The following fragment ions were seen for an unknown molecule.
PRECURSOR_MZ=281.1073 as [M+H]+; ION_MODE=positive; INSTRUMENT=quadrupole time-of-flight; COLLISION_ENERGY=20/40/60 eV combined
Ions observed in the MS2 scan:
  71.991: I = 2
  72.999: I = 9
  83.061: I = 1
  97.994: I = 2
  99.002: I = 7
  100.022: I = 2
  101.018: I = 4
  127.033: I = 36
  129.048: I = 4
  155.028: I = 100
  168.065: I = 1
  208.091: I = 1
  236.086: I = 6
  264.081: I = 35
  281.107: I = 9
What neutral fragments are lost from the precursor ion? H3N (ammonia) to 264.081. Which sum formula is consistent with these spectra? C12H16N4O2S. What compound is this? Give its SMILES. C12(C(N)=O)CC(CN1C(=O)c1cnc(NCC)s1)C2.
